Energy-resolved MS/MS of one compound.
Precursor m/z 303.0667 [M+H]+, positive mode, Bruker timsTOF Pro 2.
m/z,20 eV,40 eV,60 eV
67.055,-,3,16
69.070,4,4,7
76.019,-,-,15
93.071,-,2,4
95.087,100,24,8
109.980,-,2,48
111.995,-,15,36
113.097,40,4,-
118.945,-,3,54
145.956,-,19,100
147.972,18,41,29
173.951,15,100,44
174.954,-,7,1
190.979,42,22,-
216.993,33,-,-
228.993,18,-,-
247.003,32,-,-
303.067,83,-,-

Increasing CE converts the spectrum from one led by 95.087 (C7H11+) to one led by 145.956 (C5H2Cl2N+).
1. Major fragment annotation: 247.003 C9H9Cl2N2O2+, 228.993 C9H7Cl2N2O+, 216.993 C8H7Cl2N2O+, 190.979 C6H5Cl2N2O+, 173.951 C6H2Cl2NO+, 147.972 C5H4Cl2N+, 145.956 C5H2Cl2N+, 113.097 C7H13O+
2. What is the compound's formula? C13H16Cl2N2O2
3. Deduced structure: CC1(C)CC(NC(=O)c2c(Cl)cncc2Cl)CCO1
